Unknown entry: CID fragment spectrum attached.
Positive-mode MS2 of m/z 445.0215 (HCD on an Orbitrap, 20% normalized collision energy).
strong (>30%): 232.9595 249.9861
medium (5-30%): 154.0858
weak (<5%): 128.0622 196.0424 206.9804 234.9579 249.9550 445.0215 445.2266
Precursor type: [M+H]+. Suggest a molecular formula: C20H17BrN2O3S. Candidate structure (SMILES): COc1ccc(NC(=S)NC(=O)c2cccc3c(Br)cccc23)c(OC)c1.
